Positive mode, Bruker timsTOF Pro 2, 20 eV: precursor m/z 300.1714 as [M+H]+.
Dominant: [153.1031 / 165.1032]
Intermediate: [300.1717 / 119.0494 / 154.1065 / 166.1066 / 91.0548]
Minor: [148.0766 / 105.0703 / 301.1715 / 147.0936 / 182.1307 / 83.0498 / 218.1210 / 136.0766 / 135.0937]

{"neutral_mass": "299.1634", "formula": "C17H21N3O2", "rdbe": "9", "groups": "amide; pyrazole", "smiles": "Cn1nccc1C1OCCC1CNC(=O)C1C=CC=CC=C1", "name": "N-{[(2R,3S)-2-(1-methyl-1H-pyrazol-5-yl)oxolan-3-yl]methyl}cyclohepta-2,4,6-triene-1-carboxamide"}
